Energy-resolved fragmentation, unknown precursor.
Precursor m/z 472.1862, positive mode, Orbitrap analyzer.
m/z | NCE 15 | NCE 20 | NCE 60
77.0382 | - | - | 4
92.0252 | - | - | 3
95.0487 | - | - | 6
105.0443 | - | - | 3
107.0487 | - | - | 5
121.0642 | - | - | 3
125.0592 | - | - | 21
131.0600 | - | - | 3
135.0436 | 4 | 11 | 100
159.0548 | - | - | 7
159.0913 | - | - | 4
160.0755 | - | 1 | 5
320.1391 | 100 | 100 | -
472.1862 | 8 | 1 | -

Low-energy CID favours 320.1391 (C19H18N3O2+), whereas high-energy CID favours 135.0436 (C8H7O2+).
{"adduct": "[M+H]+", "formula": "C27H25N3O5", "smiles": "COc1cccc(C(=O)N(C(=O)c2cccc(OC)c2)c2c(C)n(C)n(-c3ccccc3)c2=O)c1", "name": "N-(1,5-dimethyl-3-oxo-2-phenyl-2,3-dihydro-1H-pyrazol-4-yl)-3-methoxy-N-(3-methoxybenzoyl)benzamide"}
